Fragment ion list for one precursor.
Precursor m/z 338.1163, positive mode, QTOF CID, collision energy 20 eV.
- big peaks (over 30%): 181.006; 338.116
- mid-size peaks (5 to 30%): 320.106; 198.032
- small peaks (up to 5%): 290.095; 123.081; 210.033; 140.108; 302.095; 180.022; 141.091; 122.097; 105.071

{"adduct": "[M+H]+", "formula": "C17H20ClNO4", "smiles": "C12(CCOCC1)C(O)CC2NC(=O)c1cc(Cl)cc2c1OCC2"}
